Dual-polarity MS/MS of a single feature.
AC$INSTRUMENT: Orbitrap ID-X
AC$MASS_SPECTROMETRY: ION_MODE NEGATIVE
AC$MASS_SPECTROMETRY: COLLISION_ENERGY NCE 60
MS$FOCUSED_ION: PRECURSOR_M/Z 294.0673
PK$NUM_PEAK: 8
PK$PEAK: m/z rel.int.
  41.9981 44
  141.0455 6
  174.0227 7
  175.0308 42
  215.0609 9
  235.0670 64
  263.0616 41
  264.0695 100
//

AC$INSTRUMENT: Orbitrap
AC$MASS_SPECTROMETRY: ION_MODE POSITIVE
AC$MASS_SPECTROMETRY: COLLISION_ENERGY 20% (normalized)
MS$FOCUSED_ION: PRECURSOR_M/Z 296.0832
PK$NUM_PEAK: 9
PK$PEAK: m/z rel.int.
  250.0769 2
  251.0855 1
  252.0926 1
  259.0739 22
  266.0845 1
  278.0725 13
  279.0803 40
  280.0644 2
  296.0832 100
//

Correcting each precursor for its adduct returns 295.0746 from 294.0673 as [M-H]-, 295.0759 from 296.0832 as [M+H]+.
Question: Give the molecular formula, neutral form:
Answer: C16H10FN3O2
Question: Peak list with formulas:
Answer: from the [M+H]+ precursor, 279.0803 C16H10FN3O+; 278.0725 C16H9FN3O+; 259.0739 C16H9N3O+
Question: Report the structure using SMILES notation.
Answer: O=Nc1c(-c2c(O)[nH]c3ccc(F)cc23)[nH]c2ccccc12
Question: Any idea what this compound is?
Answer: 5'-fluoroindirubinoxime
